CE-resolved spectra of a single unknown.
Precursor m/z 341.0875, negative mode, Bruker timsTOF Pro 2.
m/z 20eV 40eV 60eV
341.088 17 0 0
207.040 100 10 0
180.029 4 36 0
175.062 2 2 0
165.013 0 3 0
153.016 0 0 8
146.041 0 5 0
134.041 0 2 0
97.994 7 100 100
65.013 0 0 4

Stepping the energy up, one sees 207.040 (C10H8FN2S-) lose its lead to 97.994 (C3H2N2S-).
Adduct	[M-H]-
Fragments	207.040 C10H8FN2S-, 97.994 C3H2N2S-
Formula	C17H15FN4OS
Smiles	c1cccnc1CNC(=O)Nc1ncc(Cc2cccc(F)c2)s1
